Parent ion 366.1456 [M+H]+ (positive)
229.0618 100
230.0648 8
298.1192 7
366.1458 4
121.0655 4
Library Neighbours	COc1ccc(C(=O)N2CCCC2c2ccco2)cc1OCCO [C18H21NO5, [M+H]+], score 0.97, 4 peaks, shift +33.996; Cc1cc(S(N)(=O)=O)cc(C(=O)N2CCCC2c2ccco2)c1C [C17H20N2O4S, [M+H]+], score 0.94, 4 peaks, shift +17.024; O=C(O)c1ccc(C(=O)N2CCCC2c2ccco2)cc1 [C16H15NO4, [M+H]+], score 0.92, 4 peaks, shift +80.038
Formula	C20H19N3O4
Fragments	298.1192 C16H16N3O3+; 229.0618 C12H9N2O3+; 121.0655 C8H9O+
Rdbe	13
Groups	carboxylic acid, amide, benzene ring, pyrrolidine, furan, pyrazole
Smiles	N1(C(=O)c2ccc(-n3ncc(C(=O)O)c3C)cc2)CCCC1c1ccco1
Instrument	Bruker timsTOF Pro 2
Collision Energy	20 eV
Ccs	189.5
